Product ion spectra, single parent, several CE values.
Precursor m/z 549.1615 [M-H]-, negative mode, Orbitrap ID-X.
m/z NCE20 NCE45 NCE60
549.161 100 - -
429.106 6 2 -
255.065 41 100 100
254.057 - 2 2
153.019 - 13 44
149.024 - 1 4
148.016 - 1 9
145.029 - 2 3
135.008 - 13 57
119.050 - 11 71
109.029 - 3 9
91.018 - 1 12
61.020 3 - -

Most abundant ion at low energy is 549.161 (C26H29O13-); at high energy it is 255.065 (C15H11O4-).
Main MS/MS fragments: 255.065 C15H11O4-, 153.019 C7H5O4-, 135.008 C7H3O3-, 119.050 C8H7O-, 91.018 C6H3O-
Top-ranked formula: C26H30O13
Ontology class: Flavonoids
Anyone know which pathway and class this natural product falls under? Shikimates and Phenylpropanoids; Flavonoids
Proposed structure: O=C(C=Cc1ccc(O)cc1)c1ccc(OC2OC(CO)C(O)C(O)C2OC2OCC(O)(CO)C2O)cc1O
Which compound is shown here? Licraside
State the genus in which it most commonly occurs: Glycyrrhiza
